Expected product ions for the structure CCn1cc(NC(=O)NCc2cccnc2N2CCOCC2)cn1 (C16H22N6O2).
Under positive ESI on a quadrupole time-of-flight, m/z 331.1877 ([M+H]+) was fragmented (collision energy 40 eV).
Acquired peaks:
dominant (30-100%)	121.0764 [C7H9N2+]	138.0659 [C6H8N3O+]	149.0712 [C8H9N2O+]	165.1030 [C9H13N2O+]	177.1027 [C10H13N2O+]
intermediate (5-30%)	92.0490 [C6H6N+]	110.0351 [C4H4N3O+]	133.0764 [C8H9N2+]	134.0835 [C8H10N2+]	147.0922 [C9H11N2+]	149.1087 [C9H13N2+]
minor (0-5%)	120.0822
Ion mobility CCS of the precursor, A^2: 180.8
